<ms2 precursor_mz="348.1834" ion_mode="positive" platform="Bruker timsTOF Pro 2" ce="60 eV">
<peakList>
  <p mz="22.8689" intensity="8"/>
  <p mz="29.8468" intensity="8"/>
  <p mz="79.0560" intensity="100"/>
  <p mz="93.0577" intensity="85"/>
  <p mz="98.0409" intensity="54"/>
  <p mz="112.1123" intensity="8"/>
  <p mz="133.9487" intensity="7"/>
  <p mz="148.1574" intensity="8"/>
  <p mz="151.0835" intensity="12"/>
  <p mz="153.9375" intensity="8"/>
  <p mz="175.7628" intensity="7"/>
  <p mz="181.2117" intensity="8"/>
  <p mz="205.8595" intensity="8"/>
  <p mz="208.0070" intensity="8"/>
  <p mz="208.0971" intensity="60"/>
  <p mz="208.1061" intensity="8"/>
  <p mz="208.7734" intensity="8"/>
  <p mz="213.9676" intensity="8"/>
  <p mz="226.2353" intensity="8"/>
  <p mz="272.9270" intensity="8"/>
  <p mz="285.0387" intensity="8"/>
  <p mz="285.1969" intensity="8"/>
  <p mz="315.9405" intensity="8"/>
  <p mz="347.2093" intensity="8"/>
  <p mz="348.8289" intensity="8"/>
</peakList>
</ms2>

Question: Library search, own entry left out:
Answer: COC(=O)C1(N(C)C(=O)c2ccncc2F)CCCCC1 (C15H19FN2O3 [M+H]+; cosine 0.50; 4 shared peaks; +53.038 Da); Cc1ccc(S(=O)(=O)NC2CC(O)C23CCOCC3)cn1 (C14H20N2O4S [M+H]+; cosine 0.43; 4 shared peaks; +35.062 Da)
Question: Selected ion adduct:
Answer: [M+H]+
Question: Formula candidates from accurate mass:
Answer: C17H22FN5O2 (+1.1 ppm), C20H21N5O (+4.4 ppm), C18H31Cl2NO (-6.2 ppm), C19H25NO5 (+8.2 ppm), C9H23F2N7O5 (+9.4 ppm); 37 CHNOPSFCl formulas within 10 ppm
Question: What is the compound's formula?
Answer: C17H22FN5O2
Question: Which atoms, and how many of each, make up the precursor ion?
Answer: C17H23FN5O2+
Question: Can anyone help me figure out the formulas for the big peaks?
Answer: 285.1969 C16H23N5+; 98.0409 C5H5FN+
Question: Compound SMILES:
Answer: CC(NC1CCN(c2cc(=O)n(C)c(=O)n2C)C1)c1ccncc1F
